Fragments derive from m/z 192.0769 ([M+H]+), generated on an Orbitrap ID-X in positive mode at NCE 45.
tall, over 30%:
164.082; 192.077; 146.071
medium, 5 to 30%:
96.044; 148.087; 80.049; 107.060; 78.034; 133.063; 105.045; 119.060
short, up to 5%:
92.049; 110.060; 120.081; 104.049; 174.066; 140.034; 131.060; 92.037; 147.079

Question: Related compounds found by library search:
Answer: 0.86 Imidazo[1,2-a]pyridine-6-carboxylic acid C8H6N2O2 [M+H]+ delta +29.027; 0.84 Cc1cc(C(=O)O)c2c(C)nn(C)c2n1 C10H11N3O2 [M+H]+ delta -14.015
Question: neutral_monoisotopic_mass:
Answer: 191.0695
Question: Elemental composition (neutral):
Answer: C9H9N3O2
Question: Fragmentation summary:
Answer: 174.066 C9H8N3O+; 164.082 C8H10N3O+; 148.087 C8H10N3+; 147.079 C8H9N3+; 146.071 C8H8N3+; 133.063 C7H7N3+; 131.060 C8H7N2+
Question: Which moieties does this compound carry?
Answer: carboxylic acid; pyridine; pyrazole
Question: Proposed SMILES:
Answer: Cc1nn(C)c2ncc(C(=O)O)cc12
